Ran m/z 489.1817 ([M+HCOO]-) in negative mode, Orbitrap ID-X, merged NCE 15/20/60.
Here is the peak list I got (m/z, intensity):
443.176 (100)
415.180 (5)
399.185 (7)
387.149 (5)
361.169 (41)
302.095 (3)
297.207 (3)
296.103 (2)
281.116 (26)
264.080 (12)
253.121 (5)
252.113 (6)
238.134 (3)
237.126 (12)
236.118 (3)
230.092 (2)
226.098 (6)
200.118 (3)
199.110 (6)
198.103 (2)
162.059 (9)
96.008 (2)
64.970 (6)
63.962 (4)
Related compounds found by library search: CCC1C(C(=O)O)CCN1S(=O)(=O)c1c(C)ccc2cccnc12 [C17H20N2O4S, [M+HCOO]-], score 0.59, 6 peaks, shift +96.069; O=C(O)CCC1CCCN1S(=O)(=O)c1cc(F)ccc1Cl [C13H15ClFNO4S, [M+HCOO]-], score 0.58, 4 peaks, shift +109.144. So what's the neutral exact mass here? 444.1831. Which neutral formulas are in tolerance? C22H28N4O4S (+0.8 ppm), C12H26F2N10O4S (+1.7 ppm), C14H32N6O6S2 (+2.3 ppm); 99 CHNOPSFCl formulas within 5 ppm. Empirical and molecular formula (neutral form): C22H28N4O4S. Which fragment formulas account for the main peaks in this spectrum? 443.176 C22H27N4O4S-; 399.185 C21H27N4O2S-; 264.080 C12H14N3O2S-; 226.098 C13H12N3O-; 64.970 HO2S-. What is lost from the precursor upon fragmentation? CH2O2 (formic acid from the adduct) to 443.176. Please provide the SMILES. CCc1nn2c(c1-c1ccc(C)c(S(=O)(=O)N3CCCCCC3)c1)NC(=O)CCC2=O. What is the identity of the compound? 3-[3-(AZEPANE-1-SULFONYL)-4-METHYLPHENYL]-2-ETHYL-4H,5H,6H,7H,8H-PYRAZOLO[1,5-A][1,3]DIAZEPINE-5,8-DIONE.
